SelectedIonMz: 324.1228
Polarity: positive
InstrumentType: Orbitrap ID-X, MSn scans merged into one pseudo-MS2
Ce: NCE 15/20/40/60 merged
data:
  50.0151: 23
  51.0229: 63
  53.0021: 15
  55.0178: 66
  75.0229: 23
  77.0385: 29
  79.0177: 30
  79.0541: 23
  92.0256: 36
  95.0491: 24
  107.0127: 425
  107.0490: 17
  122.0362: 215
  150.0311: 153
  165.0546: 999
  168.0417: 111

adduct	[M+H]+
neutral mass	323.1158
precursor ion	C19H18NO4+
formula	C19H17NO4
groups	ester; methoxy; benzene ring; pyridine
name	GNF-Pf-1456
smiles	COc1cccc(OC)c1C(=O)Oc1cccc2ccc(C)nc12
